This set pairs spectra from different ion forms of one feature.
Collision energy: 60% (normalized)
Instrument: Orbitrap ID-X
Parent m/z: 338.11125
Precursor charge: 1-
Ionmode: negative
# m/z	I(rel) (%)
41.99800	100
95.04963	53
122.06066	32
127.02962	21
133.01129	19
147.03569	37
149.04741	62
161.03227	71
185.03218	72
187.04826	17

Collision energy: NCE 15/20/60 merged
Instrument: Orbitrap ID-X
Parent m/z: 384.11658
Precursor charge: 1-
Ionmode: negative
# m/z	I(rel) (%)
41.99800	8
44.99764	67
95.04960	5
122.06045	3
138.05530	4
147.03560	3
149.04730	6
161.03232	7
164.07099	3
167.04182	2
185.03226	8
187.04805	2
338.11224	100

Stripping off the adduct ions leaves 339.1185 from 338.11125 as [M-H]-, 339.1184 from 384.11658 as [M+HCOO]-.
Give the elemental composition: C16H16F3N3O2
Fragment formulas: from the [M+HCOO]- precursor, 185.03226 C8H4F3N2-; 161.03232 C6H4F3N2-; 149.04730 C8H7NO2-; 95.04960 C6H7O-; 41.99800 CNO-
Canonical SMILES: Cc1cc(C(=O)NC2CN(c3cc(C(F)(F)F)ccn3)C2)c(C)o1
